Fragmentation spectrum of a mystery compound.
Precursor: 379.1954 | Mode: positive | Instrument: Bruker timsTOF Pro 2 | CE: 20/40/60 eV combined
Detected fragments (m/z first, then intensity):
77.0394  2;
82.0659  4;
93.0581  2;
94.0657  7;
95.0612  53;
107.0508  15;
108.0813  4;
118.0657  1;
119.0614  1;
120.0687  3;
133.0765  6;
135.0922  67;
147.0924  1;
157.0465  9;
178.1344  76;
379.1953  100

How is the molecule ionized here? [M+H]+
MolecularFormula: C19H24F2N4O2
Molecular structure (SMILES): c1cc(OC(F)F)ccc1CNC(=O)CN1CCC(Cc2cnn(C)c2)C1
Title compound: N-{[4-(difluoromethoxy)phenyl]methyl}-2-{3-[(1-methyl-1H-pyrazol-4-yl)methyl]pyrrolidin-1-yl}acetamide
